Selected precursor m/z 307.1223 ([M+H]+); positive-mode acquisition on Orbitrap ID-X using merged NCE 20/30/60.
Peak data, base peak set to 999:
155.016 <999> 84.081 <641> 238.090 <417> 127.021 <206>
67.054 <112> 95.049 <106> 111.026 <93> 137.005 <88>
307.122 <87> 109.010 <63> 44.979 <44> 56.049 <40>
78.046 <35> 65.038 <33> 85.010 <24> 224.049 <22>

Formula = C14H18N4O2S
Smiles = Cc1sc(C(=O)O)cc1CN1CCCC(n2cncn2)C1
Name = 5-methyl-4-{[3-(1H-1,2,4-triazol-1-yl)piperidin-1-yl]methyl}thiophene-2-carboxylic acid
